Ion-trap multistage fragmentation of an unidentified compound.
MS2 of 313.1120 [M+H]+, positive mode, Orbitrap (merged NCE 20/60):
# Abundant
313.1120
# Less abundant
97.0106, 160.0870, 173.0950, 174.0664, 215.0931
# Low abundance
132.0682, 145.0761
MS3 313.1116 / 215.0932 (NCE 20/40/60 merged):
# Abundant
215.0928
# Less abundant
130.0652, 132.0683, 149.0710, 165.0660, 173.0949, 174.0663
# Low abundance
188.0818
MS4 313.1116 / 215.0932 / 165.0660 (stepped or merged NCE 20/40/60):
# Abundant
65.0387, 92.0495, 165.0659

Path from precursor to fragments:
C16H17N4OS+, minus C5H6S gives C11H11N4O+
formula	C16H16N4OS
smiles	c1(CNC(=O)Cc2cccs2)ccnc(-c2cnn(C)c2)c1
